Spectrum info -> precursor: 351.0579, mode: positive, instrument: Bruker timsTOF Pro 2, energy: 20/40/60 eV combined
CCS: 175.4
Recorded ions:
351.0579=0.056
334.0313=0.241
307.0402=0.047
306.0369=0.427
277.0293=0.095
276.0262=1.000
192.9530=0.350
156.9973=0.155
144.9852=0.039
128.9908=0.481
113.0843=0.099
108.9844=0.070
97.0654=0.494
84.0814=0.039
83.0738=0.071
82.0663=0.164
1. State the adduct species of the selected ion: [M+H]+
2. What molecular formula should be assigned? C13H16ClFN2O4S
3. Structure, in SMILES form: NC(=O)C1(CNS(=O)(=O)c2cc(Cl)ccc2F)CCOCC1
